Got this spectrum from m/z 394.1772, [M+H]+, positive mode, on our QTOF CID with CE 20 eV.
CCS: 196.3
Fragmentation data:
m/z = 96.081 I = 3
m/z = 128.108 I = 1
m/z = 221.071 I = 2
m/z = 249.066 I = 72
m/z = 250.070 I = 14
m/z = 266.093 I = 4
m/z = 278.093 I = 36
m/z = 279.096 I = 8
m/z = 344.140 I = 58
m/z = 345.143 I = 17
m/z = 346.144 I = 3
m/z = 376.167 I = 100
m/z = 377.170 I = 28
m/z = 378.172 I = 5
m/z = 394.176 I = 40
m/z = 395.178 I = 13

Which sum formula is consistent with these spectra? C22H23N3O4
Rings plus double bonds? 13
Putative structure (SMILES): COCC1(O)CCN(C(=O)c2nn(-c3ccccc3)c(=O)c3ccccc23)CC1
